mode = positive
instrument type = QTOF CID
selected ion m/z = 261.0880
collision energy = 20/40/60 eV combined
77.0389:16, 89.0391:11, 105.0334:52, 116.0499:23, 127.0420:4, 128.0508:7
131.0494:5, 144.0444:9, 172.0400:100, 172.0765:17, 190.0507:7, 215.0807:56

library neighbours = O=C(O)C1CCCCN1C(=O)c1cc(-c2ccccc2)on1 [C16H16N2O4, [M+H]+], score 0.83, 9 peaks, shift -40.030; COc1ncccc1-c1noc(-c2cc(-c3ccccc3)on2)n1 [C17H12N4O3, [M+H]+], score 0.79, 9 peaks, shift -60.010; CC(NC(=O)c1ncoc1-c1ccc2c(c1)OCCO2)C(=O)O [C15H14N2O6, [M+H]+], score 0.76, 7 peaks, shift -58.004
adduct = [M+H]+
neutral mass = 260.0797
candidate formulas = C13H18ClFS (+2.1 ppm), C13H12N2O4 (+3.9 ppm), C8H13ClN6O2 (+7.2 ppm), C8H12F4N2O3 (+8.9 ppm); 28 CHNOPSFCl formulas within 10 ppm
formula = C13H12N2O4
precursor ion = C13H13N2O4+
smiles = CC(NC(=O)c1cc(-c2ccccc2)on1)C(=O)O
